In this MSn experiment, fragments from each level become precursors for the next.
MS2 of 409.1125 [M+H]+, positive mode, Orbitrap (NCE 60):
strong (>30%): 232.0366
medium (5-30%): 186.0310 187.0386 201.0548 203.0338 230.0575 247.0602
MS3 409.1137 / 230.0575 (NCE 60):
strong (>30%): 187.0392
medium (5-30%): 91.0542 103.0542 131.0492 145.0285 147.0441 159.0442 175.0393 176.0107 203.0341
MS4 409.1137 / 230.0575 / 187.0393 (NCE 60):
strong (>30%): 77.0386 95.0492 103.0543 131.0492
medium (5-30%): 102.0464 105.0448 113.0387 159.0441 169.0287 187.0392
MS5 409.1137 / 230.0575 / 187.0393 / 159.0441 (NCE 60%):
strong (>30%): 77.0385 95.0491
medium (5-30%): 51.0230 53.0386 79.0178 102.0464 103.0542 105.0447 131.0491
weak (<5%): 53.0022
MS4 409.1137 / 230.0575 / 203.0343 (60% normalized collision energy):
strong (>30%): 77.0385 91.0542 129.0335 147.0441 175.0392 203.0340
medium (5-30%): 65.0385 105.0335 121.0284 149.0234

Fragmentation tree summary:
C19H21O10+, minus C6H11O6 gives C13H10O4+, minus C2H3O gives C11H7O3+, minus CO gives C10H7O2+
C19H21O10+, minus C6H11O6 gives C13H10O4+, minus C2H3 gives C11H7O4+
Elemental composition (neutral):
C19H20O10
Predicted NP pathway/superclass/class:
Polyketides > Chromanes
Can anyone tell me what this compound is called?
Khelloside
In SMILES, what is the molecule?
COc1c2ccoc2cc2oc(COC3OC(CO)C(O)C(O)C3O)cc(=O)c12
Producer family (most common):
Apiaceae
